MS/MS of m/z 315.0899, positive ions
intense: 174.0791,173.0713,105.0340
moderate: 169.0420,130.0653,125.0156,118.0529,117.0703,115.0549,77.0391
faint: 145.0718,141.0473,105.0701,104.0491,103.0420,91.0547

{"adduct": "[M+H]+", "formula": "C17H15ClN2O2", "diagnostic_ions": "125.0156 = chlorobenzyl, 77.0391 = phenyl", "smiles": "Cc1cc(OC(C)c2nnc(-c3ccccc3)o2)ccc1Cl", "instrument": "Bruker timsTOF Pro 2", "collision_energy": "40 eV", "ccs": "176.0"}
